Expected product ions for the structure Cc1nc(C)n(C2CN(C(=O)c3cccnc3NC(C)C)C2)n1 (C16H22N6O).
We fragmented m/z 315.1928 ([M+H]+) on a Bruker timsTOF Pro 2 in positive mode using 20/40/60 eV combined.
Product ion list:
Abundant [> 30 %]: 121.0399 / 145.0765 / 163.0871 / 315.1936. Less abundant [5–30 %]: 93.0450 / 98.0716 / 123.0557 / 273.1464. Low abundance [≤ 5 %]: 103.0293 / 104.0498 / 153.1139 / 154.0980.
Collision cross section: 180.7
